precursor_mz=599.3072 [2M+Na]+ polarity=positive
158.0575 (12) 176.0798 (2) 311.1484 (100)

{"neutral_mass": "288.1586", "formula": "C15H20N4O2", "precursor_ion": "C30H40N8NaO4+", "smiles": "c1(C)cc(C)nn1CC(=O)NCc1c(C)cc(C)[nH]c1=O", "instrument": "Bruker timsTOF Pro 2", "collision_energy": "20/40/60 eV combined", "ccs": "227.9"}
